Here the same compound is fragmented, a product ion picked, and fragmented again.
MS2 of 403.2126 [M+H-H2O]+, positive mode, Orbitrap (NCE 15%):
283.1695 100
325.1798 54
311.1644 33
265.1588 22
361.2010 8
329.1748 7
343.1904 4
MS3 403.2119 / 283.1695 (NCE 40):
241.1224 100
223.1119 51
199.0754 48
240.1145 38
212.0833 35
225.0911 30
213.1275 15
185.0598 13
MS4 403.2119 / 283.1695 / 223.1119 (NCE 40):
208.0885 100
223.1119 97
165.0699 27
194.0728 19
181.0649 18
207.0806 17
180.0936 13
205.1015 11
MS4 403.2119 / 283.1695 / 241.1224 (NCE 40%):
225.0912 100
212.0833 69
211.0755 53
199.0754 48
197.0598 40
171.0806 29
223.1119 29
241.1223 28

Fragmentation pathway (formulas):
C23H31O6+, minus C4H8O4 gives C19H23O2+, minus C3H8O gives C16H15O+
C23H31O6+, minus C4H8O4 gives C19H23O2+, minus C3H6 gives C16H17O2+
Best-fit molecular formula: C23H32O7
State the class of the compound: Prenol lipids / Diterpenoids
SMILES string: COC(=O)C1(C)CCC(O)C2(C)c3cc(O)c(C(C)C)cc3C(O)C(OC(C)=O)C12
